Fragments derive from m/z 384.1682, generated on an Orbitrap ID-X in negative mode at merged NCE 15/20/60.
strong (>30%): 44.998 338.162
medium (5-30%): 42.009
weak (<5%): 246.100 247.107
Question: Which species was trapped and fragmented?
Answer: [M+HCOO]-
Question: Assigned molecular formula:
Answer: C18H21N5O2
Question: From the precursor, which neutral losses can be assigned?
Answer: CH2O2 (formic acid from the adduct) to 338.162
Question: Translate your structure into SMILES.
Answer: CCOc1cc(CNc2nnnn2C)ccc1OCc1ccccc1
